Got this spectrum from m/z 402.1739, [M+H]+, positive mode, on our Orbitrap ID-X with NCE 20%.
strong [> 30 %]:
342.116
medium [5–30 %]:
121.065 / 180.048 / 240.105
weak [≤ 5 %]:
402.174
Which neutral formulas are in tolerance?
C17H30F3NO2S2 (-1.0 ppm), C22H27NO4S (+1.4 ppm), C9H24ClF4N9O2 (-2.8 ppm), C19H26ClF2N3O2 (-3.8 ppm), C13H32N5O3PS2 (-4.5 ppm); 52 CHNOPSFCl formulas within 5 ppm
Molecular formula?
C22H27NO4S
Exercise: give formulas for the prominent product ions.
342.116 C19H20NO3S+, 240.105 C12H18NO2S+, 121.065 C8H9O+
What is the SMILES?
CCCOC(=O)c1c(NC(=O)CCc2ccc(OC)cc2)sc2c1CCCC2
